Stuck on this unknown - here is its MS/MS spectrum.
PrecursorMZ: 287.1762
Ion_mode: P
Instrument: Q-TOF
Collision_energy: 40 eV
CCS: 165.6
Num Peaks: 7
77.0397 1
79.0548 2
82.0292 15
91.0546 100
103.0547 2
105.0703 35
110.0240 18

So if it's [M+H]+, the molecule itself is 287.1762 - 1.0073 = 286.1689 Da.
17 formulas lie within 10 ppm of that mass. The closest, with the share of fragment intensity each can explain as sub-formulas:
C14H23FN2O3 -1.2 ppm, 99%
C17H22N2O2 +2.8 ppm, 100%
C12H23ClN6 +5.8 ppm, 99%
C10H19FN8O +8.2 ppm, 100%
Result: C17H22N2O2 (+2.8 ppm, RDBE 8). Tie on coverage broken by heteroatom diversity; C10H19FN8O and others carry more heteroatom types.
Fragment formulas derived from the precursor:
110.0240 C5H4NO2+, loss of C12H19N
105.0703 C8H9+, loss of C9H14N2O2
91.0546 C7H7+, loss of C10H16N2O2; benzyl/tropylium
82.0292 C4H4NO+, loss of C13H19NO
Matched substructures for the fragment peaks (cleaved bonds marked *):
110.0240 *C(=O)Cc1ccon1
105.0703 *C(*)Cc1ccccc1
91.0546 *Cc1ccccc1
82.0292 *Cc1ccon1
Result: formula C17H22N2O2, SMILES CC(C)C(CNC(=O)Cc1ccon1)Cc1ccccc1
